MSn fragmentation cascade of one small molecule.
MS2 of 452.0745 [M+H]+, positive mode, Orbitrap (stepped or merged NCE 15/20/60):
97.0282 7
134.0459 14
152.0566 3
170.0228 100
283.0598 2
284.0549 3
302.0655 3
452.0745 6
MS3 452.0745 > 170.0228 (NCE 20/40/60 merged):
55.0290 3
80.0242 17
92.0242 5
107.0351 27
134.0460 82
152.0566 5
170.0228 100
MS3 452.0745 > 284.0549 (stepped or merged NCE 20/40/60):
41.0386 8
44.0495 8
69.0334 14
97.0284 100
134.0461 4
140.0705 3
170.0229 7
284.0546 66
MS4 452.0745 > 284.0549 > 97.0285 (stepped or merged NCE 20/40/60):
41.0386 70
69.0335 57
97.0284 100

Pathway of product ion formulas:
C13H19ClN7O7S+ -(C8H14N2O7S)-> C5H5ClN5+
Identify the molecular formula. C13H18ClN7O7S. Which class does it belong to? Nucleosides, nucleotides, and analogues / Purine nucleosides. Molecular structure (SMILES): CC(N)C(=O)NS(=O)(=O)OCC1OC(n2cnc3c(N)nc(Cl)nc32)C(O)C1O. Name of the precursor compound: Ascamycin. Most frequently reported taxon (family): Streptomycetaceae.
